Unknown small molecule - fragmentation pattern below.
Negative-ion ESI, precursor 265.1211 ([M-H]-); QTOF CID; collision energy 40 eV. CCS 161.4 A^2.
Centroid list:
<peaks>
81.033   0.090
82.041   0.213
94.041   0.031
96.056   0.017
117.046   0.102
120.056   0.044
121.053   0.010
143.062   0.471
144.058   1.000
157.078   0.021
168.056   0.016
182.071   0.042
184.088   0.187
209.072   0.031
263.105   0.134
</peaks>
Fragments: 184.088 C11H10N3-; 144.058 C8H6N3-; 143.062 C9H7N2-; 82.041 C3H4N3-; 81.033 C3H3N3-
Formula: C14H14N6
Smiles: c1ccc2nc(NC3CCc4ncnn4C3)cnc2c1
